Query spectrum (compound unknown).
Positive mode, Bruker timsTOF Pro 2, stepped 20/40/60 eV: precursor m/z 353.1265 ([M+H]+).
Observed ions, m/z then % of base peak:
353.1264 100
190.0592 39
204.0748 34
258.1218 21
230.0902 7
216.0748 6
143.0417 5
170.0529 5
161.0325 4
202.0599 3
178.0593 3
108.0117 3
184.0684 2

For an [M+H]+ ion, the uncharged species has mass 353.1265 - 1.0073 = 352.1192 Da.
Formula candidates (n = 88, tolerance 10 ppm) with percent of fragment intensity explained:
C16H21FN4S2 +0.2 ppm, 100%
C21H15F3N2 +1.4 ppm, 100%
C11H13F5N8 +2.5 ppm, 100%
C13H19F3N4O2S +3.2 ppm, 100%
C20H20ClF3 -3.8 ppm, 100%
Although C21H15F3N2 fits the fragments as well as C13H19F3N4O2S does, the formula is C13H19F3N4O2S (+3.2 ppm, RDBE 5).
How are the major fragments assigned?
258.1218 C12H15F3N3+, loss of CH5NO2S
230.0902 C10H11F3N3+, loss of C3H9NO2S
216.0748 C9H9F3N3+, loss of C4H11NO2S
204.0748 C8H9F3N3+, loss of C5H11NO2S
190.0592 C7H7F3N3+, loss of C6H13NO2S
170.0529 C7H6F2N3+, loss of C6H14FNO2S
143.0417 C6H5F2N2+, loss of C7H15FN2O2S
Explained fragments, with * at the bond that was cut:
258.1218 *CC1CCN(c2nc(C)cc(C(F)(F)F)n2)CC1
Solution: N-({1-[4-methyl-6-(trifluoromethyl)pyrimidin-2-yl]piperidin-4-yl}methyl)methanesulfonamide (C13H19F3N4O2S), SMILES C(NS(C)(=O)=O)C1CCN(c2nc(C)cc(C(F)(F)F)n2)CC1.
